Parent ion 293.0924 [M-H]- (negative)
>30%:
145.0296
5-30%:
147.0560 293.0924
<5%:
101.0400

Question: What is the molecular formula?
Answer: C17H14N2O3
Question: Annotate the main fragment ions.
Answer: 147.0560 C8H7N2O-; 145.0296 C9H5O2-
Question: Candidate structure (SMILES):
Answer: CC(NC(=O)c1cc(=O)c2ccccc2o1)c1ccncc1
Question: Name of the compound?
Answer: 4-oxo-N-[1-(pyridin-4-yl)ethyl]-4H-chromene-2-carboxamide
Question: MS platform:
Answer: Bruker timsTOF Pro 2
Question: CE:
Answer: 20 eV
Question: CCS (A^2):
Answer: 172.6
